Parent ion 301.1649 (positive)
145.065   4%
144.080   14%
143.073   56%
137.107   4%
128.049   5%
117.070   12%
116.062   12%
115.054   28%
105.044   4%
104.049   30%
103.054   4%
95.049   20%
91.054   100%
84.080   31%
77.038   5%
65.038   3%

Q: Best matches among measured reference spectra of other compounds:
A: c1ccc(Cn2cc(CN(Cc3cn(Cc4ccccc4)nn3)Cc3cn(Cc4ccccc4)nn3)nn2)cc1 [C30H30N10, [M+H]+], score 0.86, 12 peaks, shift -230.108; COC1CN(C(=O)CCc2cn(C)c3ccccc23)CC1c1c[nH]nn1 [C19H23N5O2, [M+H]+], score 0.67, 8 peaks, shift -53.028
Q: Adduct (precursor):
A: [M+H]+
Q: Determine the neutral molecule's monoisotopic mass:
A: 300.1586
Q: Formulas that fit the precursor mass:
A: C13H26F2O3S (+1.8 ppm), C12H25FO7 (-2.7 ppm), C16H20N4O2 (-3.3 ppm), C10H25ClN4O4 (+4.0 ppm); 15 CHNOPSFCl formulas within 5 ppm
Q: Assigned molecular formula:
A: C16H20N4O2
Q: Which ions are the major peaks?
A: 104.049 C7H6N+; 95.049 C6H7O+; 91.054 C7H7+; 84.080 C5H10N+; 77.038 C6H5+
Q: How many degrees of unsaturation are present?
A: 9
Q: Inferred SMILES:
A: O=C(O)C1CCCCN1Cc1cn(Cc2ccccc2)nn1
Q: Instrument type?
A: Orbitrap ID-X
Q: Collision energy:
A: NCE 60
